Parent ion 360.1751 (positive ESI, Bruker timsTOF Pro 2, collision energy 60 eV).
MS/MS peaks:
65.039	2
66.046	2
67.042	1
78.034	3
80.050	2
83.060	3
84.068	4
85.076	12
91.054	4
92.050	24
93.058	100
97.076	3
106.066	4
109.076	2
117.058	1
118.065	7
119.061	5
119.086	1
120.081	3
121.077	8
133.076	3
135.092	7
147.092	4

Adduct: [M+H]+
Fragments: 135.092 C8H11N2+, 121.077 C7H9N2+, 93.058 C6H7N+, 92.050 C6H6N+, 85.076 C4H9N2+
Formula: C19H25N3O2S
Smiles: CC(C)c1ccc(S(=O)(=O)N2CCN(Cc3ccccn3)CC2)cc1
